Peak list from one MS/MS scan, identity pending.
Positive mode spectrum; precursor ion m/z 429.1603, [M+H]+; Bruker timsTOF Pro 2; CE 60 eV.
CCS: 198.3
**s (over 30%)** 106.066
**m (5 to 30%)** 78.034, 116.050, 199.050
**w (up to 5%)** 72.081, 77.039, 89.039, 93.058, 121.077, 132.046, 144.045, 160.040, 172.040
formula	C21H24N4O4S
smiles	CCN(CC)S(=O)(=O)c1ccc2nc(O)cc(C(=O)NCCc3ccccn3)c2c1
